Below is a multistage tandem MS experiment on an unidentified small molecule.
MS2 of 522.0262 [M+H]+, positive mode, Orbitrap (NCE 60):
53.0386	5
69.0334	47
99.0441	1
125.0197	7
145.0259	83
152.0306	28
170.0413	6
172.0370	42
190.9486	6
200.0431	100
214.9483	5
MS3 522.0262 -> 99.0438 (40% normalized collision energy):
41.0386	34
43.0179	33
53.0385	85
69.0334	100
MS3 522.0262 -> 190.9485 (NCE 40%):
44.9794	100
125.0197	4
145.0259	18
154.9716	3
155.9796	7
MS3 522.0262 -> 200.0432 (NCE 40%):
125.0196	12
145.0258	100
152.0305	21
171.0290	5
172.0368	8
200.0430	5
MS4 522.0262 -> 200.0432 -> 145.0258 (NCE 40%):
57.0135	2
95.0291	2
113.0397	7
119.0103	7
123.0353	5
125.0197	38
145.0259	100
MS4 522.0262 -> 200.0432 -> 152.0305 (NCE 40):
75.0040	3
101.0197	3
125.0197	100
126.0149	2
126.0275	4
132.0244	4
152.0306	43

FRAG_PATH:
C20H17Cl2F3N3O4S+ -(C15H10Cl2F3N3O2S)-> C5H7O2+
C20H17Cl2F3N3O4S+ -(C13H12F3N3O4)-> C7H5Cl2S+
Formula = C20H16Cl2F3N3O4S
Smiles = OCC1OC(Sc2ccc(Cl)c(Cl)c2)C(O)C(n2cc(-c3cc(F)c(F)c(F)c3)nn2)C1O
